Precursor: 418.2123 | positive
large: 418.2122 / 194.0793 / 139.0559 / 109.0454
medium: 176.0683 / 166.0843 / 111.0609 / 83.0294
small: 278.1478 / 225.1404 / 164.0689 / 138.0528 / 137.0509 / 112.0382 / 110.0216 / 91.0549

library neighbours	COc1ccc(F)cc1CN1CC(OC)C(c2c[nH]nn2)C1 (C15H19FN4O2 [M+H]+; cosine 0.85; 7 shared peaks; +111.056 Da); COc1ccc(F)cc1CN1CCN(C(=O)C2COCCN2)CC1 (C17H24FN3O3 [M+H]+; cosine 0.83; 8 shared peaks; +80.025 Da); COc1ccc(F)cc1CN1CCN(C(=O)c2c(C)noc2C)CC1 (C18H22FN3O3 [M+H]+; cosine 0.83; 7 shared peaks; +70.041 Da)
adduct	[M+H]+
neutral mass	417.2039
candidate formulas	C20H27F4N3O2 (+2.6 ppm), C16H32N7O2PS (-6.1 ppm), C13H33ClN7O4P (+7.2 ppm); 100 CHNOPSFCl formulas within 10 ppm
formula	C20H27F4N3O2
fragments	194.0793 C8H11F3NO+; 139.0559 C8H8FO+; 109.0454 C7H6F+
smiles	COc1ccc(F)cc1CN1CCN(C(=O)C2CCN(CC(F)(F)F)CC2)CC1
instrument	Bruker timsTOF Pro 2
collision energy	stepped 20/40/60 eV
ccs	205.0
